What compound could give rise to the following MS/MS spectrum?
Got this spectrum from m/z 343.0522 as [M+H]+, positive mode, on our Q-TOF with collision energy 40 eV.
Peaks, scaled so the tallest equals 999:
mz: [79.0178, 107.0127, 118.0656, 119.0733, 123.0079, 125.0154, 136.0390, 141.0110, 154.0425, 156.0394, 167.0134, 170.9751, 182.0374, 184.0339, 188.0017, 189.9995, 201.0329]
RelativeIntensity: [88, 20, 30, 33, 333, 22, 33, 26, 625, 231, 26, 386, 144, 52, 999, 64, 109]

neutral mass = 342.0441
fragments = 201.0329 C7H9N2O3S+, 188.0017 C6H6NO4S+, 182.0374 C9H9ClNO+, 170.9751 C6H3O4S+, 154.0425 C8H9ClN+, 136.0390 C7H6NO2+, 119.0733 C8H9N+, 79.0178 C5H3O+
formula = C14H15ClN2O4S
smiles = Cc1ccc(N(C)C(=O)c2cc(S(N)(=O)=O)c(C)o2)cc1Cl
name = N-(3-chloro-4-methylphenyl)-N,5-dimethyl-4-sulfamoylfuran-2-carboxamide
